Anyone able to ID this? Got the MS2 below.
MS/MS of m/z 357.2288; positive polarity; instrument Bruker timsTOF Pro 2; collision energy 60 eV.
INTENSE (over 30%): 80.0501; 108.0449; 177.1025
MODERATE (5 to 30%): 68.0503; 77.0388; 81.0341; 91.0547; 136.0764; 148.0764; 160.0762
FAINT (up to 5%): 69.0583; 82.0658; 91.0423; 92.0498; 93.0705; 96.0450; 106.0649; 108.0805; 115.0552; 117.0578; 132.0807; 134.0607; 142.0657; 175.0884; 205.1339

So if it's [M+H]+, the molecule itself is 357.2288 - 1.0073 = 356.2215 Da.
How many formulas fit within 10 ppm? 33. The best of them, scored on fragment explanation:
C20H28N4O2 +0.8 ppm, 100%
C17H29FN4O3 -2.4 ppm, 96%
C13H25FN10O +5.2 ppm, 99%
Since C20H28N4O2 explains more fragment intensity than any rival, it was chosen (+0.8 ppm, RDBE 9).
Product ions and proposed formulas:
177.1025 C10H13N2O+, loss of C10H16N2O
160.0762 C10H10NO+, loss of C10H19N3O
136.0764 C8H10NO+, loss of C12H19N3O
108.0449 C6H6NO+, loss of C14H23N3O
81.0341 C5H5O+, loss of C15H24N4O
80.0501 C5H6N+, loss of C15H23N3O2
77.0388 C6H5+, loss of C14H24N4O2
Fragment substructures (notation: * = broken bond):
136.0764 *Cc1cccc(OCC)n1
It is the C20H28N4O2 compound drawn as CCOc1cccc(CN2CCC(Oc3ccnc(CN(C)C)c3)C2)n1.
